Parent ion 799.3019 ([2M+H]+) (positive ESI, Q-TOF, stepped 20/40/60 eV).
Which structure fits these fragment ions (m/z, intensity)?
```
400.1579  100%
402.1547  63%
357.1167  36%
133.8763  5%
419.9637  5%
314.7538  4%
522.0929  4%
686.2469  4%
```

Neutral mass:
399.1462
Neutral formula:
C20H22ClN5O2
